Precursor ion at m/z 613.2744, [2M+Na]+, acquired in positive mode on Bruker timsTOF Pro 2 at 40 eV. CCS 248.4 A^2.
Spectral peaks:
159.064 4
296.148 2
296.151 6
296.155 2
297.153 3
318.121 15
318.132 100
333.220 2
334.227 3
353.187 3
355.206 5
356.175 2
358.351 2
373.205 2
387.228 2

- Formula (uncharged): C16H17N5O
- Product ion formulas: 318.132 C16H17N5NaO+, 159.064 C6H8N4Na+
- In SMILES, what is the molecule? n1nc2n(c1C)CCN(Cc1coc(-c3ccccc3)n1)C2
